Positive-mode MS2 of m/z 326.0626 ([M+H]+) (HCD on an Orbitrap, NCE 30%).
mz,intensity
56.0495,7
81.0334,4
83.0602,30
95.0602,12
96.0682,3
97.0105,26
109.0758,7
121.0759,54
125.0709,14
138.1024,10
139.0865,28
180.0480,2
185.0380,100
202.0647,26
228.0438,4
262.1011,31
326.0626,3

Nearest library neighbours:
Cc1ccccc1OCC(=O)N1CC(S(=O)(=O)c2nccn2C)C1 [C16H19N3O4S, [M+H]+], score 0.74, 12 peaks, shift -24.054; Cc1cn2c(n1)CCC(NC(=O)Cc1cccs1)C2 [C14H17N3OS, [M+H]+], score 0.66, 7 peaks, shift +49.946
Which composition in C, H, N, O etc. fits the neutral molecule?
C13H15N3O3S2
Any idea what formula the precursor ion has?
C13H16N3O3S2+
Assign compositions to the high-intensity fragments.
228.0438 C8H10N3O3S+; 202.0647 C7H12N3O2S+; 185.0380 C7H9N2O2S+; 97.0105 C5H5S+; 83.0602 C4H7N2+; 81.0334 C5H5O+; 56.0495 C3H6N+
Rings/DBs:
8
Which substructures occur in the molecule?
amide, sulfone, thiophene, imidazole
Structure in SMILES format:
Cn1ccnc1S(=O)(=O)C1CN(C(=O)Cc2ccsc2)C1
